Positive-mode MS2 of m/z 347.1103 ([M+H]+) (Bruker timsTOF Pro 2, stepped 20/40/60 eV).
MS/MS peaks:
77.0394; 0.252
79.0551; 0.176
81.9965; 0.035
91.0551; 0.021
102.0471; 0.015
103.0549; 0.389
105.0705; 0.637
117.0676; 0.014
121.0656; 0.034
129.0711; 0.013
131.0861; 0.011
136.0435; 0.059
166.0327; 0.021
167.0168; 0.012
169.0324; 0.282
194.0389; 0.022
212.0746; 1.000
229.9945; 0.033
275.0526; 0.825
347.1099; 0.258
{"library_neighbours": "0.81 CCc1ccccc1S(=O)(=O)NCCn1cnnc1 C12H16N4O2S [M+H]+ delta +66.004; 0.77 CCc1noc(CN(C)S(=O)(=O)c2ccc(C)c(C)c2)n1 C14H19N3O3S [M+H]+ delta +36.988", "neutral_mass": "346.1021", "candidate_formulas": "C14H22N2O4S2 (+2.7 ppm), C10H21F2N4O3PS (-2.8 ppm), C11H18ClF3N4O3 (+3.1 ppm), C12H21F3N2O2S2 (+9.7 ppm); 94 CHNOPSFCl formulas within 10 ppm", "formula": "C14H22N2O4S2", "fragments": "275.0526 C10H15N2O3S2+, 212.0746 C10H14NO2S+, 169.0324 C8H9O2S+, 136.0435 C4H10NO2S+, 105.0705 C8H9+, 103.0549 C8H7+, 79.0551 C6H7+, 77.0394 C6H5+", "smiles": "CC(NS(=O)(=O)CC1CC1)c1cccc(S(=O)(=O)N(C)C)c1"}
